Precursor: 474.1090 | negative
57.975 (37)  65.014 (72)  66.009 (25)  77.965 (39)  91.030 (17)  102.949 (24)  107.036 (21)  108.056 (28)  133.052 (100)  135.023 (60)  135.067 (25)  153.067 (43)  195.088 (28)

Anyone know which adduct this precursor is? [M-H]-. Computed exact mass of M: 475.1160. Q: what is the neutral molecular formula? C18H23F2N5O4S2. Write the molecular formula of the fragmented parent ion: C18H22F2N5O4S2-. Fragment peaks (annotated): 135.023 C3H7N2O2S-; 77.965 NO2S-; 57.975 CNS-. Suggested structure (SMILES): CC(Nc1cc(NS(=O)(=O)N2CCC2)nc(SCc2cccc(F)c2F)n1)C(O)CO. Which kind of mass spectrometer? Orbitrap ID-X. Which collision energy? NCE 60.
